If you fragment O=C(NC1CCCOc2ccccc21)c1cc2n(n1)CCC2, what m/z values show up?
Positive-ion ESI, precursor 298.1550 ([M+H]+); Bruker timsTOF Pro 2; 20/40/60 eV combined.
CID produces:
low abundance, ≤ 5 %: 77.0390 131.0501 | less abundant, 5–30 %: 91.0547 107.0497 119.0863 132.0577 | abundant, > 30 %: 135.0559 147.0811 152.0824
